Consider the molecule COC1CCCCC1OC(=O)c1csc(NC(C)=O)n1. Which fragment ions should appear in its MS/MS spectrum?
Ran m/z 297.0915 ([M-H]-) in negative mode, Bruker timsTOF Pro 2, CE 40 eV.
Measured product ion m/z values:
Mid [5 to 30%] at m/z 107.0248,124.9805 [C4HN2OS-],297.0915 [C13H17N2O4S-].
High [over 30%] at m/z 70.9838,96.9867 [C3HN2S-],141.0125 [C5H5N2OS-],254.0733 [C11H14N2O3S-],255.0811 [C11H15N2O3S-].
Collision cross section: 175.5
